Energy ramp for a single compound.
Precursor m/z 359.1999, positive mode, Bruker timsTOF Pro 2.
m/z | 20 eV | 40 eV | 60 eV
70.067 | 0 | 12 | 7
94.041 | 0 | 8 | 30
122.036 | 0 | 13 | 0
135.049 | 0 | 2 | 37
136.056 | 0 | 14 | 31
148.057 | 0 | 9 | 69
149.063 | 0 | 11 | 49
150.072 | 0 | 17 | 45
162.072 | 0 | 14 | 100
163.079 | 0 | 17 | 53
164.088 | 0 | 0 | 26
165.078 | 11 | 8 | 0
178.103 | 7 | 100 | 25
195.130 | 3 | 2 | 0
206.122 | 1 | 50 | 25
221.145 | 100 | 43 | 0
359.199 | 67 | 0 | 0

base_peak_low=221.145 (C13H18FN2+); base_peak_high=162.072 (C10H9FN+)
Question: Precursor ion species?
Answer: [M+H]+
Question: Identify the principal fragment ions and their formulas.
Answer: 221.145 C13H18FN2+, 206.122 C12H15FN2+, 178.103 C11H13FN+, 165.078 C7H9N4O+, 164.088 C10H11FN+, 163.079 C10H10FN+, 162.072 C10H9FN+, 150.072 C9H9FN+
Question: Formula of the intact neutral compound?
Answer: C18H23FN6O
Question: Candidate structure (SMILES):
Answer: C1CN(c2ccc(F)cc2C(C)NC(=O)c2nccnc2N)CCN1C
